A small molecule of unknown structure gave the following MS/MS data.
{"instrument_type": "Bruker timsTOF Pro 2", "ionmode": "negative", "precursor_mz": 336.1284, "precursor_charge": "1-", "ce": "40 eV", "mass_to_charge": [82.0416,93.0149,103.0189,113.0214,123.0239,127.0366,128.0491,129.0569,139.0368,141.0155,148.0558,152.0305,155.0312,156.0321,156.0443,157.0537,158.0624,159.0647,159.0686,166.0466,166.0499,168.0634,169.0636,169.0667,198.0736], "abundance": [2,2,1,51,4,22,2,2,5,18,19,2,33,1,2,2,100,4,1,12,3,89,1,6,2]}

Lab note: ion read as [M-H]-, so M = 336.1284 + 1.0073 = 337.1357 Da.
50 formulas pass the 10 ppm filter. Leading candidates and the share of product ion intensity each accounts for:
C12H18F3N5O3 -1.5 ppm, 98%
C15H17F2N5O2 +1.9 ppm, 99%
C13H22F2N3O3P -3.0 ppm, 99%
C11H24N5O3PS +5.7 ppm, 98%
Tied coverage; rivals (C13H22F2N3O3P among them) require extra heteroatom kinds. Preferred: C15H17F2N5O2, +1.9 ppm, RDBE 9.
With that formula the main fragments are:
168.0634 C9H8F2N-, loss of C6H8N4O2
166.0466 C9H6F2N-, loss of C6H10N4O2
155.0312 C8H5F2O-, loss of C7H11N5O
148.0558 C9H7FN-, loss of C6H9FN4O2
141.0155 C7H3F2O-, loss of C8H13N5O
139.0368 C8H5F2-, loss of C7H11N5O2
127.0366 C7H5F2-, loss of C8H11N5O2
113.0214 C6H3F2-, loss of C9H13N5O2
Structural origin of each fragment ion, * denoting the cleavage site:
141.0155 *OC(*)c1ccc(F)c(F)c1
139.0368 *CC(*)c1ccc(F)c(F)c1
127.0366 *C(*)c1ccc(F)c(F)c1
113.0214 *c1ccc(F)c(F)c1
Annotation: Cn1ncnc1CNC(=O)N1CCOC(c2ccc(F)c(F)c2)C1, C15H17F2N5O2
